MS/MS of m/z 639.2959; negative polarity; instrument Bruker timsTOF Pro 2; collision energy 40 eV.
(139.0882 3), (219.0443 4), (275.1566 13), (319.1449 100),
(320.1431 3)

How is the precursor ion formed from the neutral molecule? [2M-H]-. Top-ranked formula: C12H24N4O4S. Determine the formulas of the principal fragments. 219.0443 C7H11N2O4S-. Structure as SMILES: CC(C(=O)O)N1CCN(S(=O)(=O)N2CCN(C)CC2)CC1.
